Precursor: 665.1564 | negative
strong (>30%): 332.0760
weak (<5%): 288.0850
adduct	[2M-H]-
formula	C14H14F3NO5
smiles	O=C(O)C1CN(C(=O)c2ccc(OCC(F)(F)F)cc2)CCO1
instrument	Bruker timsTOF Pro 2
collision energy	20/40/60 eV combined
ccs	233.3
